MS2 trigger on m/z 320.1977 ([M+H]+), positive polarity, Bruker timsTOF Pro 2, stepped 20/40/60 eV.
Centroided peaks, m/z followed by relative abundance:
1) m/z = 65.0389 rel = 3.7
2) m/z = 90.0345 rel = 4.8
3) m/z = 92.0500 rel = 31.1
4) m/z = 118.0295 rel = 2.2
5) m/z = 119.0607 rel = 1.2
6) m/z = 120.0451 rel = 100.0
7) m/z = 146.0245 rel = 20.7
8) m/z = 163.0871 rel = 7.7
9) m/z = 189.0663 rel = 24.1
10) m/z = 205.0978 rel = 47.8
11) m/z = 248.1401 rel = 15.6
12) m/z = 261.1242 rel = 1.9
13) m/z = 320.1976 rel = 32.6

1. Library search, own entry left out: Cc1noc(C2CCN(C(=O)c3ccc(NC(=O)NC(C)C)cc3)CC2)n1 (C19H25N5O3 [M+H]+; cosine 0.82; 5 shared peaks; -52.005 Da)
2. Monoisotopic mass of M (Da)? 319.1896
3. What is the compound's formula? C17H25N3O3
4. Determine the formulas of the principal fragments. 248.1401 C13H18N3O2+; 205.0978 C11H13N2O2+; 189.0663 C10H9N2O2+; 163.0871 C9H11N2O+; 146.0245 C8H4NO2+; 120.0451 C7H6NO+; 92.0500 C6H6N+; 90.0345 C6H4N+
5. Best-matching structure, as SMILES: CC(C)NC(=O)Nc1ccc(C(=O)N2CCOCC2(C)C)cc1
